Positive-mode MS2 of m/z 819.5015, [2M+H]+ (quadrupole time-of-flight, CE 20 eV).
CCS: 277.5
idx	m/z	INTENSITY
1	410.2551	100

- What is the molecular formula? C23H31N5O2
- Translate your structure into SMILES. COc1ccccc1-c1ccnc(C2CCN(C(=O)NC3CCCCNC3)CC2)n1
